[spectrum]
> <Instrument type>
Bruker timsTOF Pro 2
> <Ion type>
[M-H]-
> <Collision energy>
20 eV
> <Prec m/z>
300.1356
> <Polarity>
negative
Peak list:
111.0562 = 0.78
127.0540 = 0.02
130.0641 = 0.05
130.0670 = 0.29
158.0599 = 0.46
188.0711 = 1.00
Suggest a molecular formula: C16H19N3O3
SMILES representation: c1ccc2c(c1)C(CO)(NC(=O)Nc1nc(C)c(C)o1)CC2
Name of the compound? 3-(4,5-dimethyl-1,3-oxazol-2-yl)-1-[1-(hydroxymethyl)-2,3-dihydro-1H-inden-1-yl]urea
